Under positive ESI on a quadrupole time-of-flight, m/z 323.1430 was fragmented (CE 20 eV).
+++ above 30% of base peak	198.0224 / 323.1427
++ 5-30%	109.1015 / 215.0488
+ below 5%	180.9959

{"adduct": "[M+H-H2O]+", "formula": "C16H24N2O4S", "precursor_ion": "C16H23N2O3S+", "smiles": "Cc1c(C(=O)NCC2(O)CCCCCC2)cccc1S(N)(=O)=O"}
